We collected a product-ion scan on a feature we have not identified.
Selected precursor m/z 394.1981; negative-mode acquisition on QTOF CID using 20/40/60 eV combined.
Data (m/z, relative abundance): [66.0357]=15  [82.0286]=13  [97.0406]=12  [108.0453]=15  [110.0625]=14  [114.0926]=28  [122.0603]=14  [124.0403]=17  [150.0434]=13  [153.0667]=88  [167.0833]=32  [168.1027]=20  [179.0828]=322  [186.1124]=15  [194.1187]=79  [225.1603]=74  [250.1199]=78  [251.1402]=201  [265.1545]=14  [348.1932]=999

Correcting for [M+HCOO]-, the parent compound comes out at 394.1981 - 44.9982 = 349.1999 Da.
Formula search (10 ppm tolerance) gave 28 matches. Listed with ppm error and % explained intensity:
C18H27N3O4 -0.7 ppm, 100%
C19H23N7 -4.6 ppm, 100%
C14H23N9O2 +6.9 ppm, 100%
C16H24FN7O -7.8 ppm, 100%
C18H28ClN5 -9.8 ppm, 100%
Fragment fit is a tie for C18H27N3O4 and C19H23N7. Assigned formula C18H27N3O4 (-0.7 ppm, RDBE 7).
Major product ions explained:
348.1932 C18H26N3O4-, loss of formic acid from the adduct (CH2O2)
251.1402 C13H19N2O3-, loss of C6H9NO3
250.1199 C12H16N3O3-, loss of C7H12O3
225.1603 C12H21N2O2-, loss of C7H7NO4
194.1187 C11H16NO2-, loss of C8H12N2O4
179.0828 C9H11N2O2-, loss of C10H17NO4
167.0833 C8H11N2O2-, loss of C11H17NO4
153.0667 C7H9N2O2-, loss of C12H19NO4
Possible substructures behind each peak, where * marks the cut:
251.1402 *CCN(CC(*)=O)C(=O)C(C)NC(=O)CC(C)(C)C
250.1199 *NC(C)C(=O)N1CCN(c2ccc(C)o2)C(=O)C1
225.1603 *CCN(C*)C(=O)C(C)NC(=O)CC(C)(C)C
179.0828 *N1CCN(c2ccc(C)o2)C(=O)C1
Everything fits Cc1ccc(N2CCN(C(=O)C(C)NC(=O)CC(C)(C)C)CC2=O)o1, a C18H27N3O4 molecule.
